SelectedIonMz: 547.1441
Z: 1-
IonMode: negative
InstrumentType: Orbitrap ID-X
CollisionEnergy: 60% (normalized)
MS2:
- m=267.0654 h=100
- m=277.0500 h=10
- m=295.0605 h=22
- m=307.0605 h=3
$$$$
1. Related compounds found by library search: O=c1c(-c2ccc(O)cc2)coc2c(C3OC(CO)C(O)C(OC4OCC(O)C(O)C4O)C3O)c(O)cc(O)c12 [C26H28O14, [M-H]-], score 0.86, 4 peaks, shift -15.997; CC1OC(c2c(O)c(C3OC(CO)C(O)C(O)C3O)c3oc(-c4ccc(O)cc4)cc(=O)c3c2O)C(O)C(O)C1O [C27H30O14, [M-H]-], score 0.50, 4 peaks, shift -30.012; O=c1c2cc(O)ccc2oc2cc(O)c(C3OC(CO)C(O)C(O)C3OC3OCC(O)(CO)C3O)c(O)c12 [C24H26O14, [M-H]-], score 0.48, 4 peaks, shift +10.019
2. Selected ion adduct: [M-H]-
3. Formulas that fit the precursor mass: C32H25FN4S2 (+1.7 ppm), C26H28O13 (-2.9 ppm), C27H20N10O2S (+4.1 ppm), C20H30Cl2N8O4S (+4.7 ppm); 330 CHNOPSFCl formulas within 5 ppm
4. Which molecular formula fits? C26H28O13
5. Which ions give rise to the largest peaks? 307.0605 C18H11O5-, 295.0605 C17H11O5-, 277.0500 C17H9O4-, 267.0654 C16H11O4-
6. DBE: 13
7. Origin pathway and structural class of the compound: Shikimates and Phenylpropanoids > Isoflavonoids > Isoflavones
8. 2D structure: O=c1c(-c2ccc(O)cc2)coc2c(C3OC(COC4OCC(O)C(O)C4O)C(O)C(O)C3O)c(O)ccc12
9. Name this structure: Puerarin 6''-O-xyloside
